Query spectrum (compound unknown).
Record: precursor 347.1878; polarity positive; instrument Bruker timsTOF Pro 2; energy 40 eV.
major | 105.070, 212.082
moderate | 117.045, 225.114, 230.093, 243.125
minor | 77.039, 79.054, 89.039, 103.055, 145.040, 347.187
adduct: [M+H]+
formula: C21H22N4O
smiles: CN(CCc1ccccc1)C(=O)c1nc(C2CC2)n(-c2ccccc2)n1
